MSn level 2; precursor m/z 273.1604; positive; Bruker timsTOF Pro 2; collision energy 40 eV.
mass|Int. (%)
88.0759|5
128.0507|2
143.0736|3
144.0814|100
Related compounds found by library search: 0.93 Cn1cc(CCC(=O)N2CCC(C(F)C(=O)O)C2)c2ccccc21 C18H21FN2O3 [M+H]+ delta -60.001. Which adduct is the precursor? [M+H]+. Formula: C16H20N2O2. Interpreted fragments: 144.0814 C10H10N+, 143.0736 C10H9N+, 88.0759 C4H10NO+. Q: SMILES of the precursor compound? Cn1cc(CCC(=O)N2CCOCC2)c2ccccc21.
